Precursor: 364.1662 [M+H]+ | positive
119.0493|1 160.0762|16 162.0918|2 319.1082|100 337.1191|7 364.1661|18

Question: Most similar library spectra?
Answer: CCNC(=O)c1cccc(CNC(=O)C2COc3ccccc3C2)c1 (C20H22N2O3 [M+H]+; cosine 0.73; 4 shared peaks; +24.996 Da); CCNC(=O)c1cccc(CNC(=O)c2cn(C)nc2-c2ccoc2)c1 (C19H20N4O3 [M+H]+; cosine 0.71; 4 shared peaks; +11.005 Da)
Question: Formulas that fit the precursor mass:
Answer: C21H21N3O3 (+1.7 ppm), C15H23F2N3O5 (-4.6 ppm), C18H25N3O3S (-7.5 ppm), C9H27FN7O3PS (-7.8 ppm); 69 CHNOPSFCl formulas within 10 ppm
Question: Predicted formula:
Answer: C21H21N3O3
Question: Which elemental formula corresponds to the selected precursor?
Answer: C21H22N3O3+
Question: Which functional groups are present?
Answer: amide; benzene ring
Question: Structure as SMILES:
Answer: CCNC(=O)c1cccc(CNC(=O)c2oc(-c3ccccc3)nc2C)c1
Question: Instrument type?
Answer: Bruker timsTOF Pro 2
Question: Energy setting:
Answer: 20 eV
Question: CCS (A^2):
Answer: 185.7
